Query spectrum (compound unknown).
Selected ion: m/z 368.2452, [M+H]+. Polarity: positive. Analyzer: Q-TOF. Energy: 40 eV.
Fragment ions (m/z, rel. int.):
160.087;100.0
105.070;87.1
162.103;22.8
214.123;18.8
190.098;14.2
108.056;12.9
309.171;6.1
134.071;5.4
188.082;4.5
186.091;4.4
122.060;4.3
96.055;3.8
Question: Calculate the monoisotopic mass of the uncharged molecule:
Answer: 367.2372
Question: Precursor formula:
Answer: C21H30N5O+
Question: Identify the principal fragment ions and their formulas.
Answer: 309.171 C18H21N4O+; 214.123 C14H16NO+; 190.098 C10H12N3O+; 162.103 C9H12N3+; 160.087 C9H10N3+; 134.071 C7H8N3+; 108.056 C5H6N3+; 105.070 C8H9+
Question: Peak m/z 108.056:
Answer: C5H6N3+
Question: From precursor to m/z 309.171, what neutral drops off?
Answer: C3H9N
Question: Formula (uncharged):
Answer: C21H29N5O
Question: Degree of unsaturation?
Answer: 10
Question: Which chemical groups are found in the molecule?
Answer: amide, tertiary amine, benzene ring, piperidine, pyrimidine
Question: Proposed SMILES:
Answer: CCN(C)Cc1cccc(CNC(=O)C2CCN(c3ncccn3)CC2)c1
Question: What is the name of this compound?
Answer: N-[(3-{[ethyl(methyl)amino]methyl}phenyl)methyl]-1-(pyrimidin-2-yl)piperidine-4-carboxamide
